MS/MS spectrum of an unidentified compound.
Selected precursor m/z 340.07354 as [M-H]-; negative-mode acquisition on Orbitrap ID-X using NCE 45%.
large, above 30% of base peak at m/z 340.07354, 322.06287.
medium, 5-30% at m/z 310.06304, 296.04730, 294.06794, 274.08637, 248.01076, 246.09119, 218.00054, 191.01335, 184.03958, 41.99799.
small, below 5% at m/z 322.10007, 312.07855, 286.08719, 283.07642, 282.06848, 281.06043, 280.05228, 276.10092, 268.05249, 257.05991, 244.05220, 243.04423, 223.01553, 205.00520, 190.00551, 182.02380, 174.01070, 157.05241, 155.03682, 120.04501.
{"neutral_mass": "341.0819", "formula": "C19H16ClNO3", "rdbe": "12", "smiles": "Cc1cccc(C(=O)Nc2ccc(-c3ccc(CO)o3)c(Cl)c2)c1"}
